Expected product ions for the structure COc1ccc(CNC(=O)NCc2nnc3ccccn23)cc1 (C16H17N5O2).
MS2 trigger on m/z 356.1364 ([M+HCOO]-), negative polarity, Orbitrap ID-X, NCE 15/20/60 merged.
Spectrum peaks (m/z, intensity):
ProductMz	44.998	118.041	147.067	191.082	310.131	356.137
height	100.0	26.5	2.2	2.5	52.6	2.1
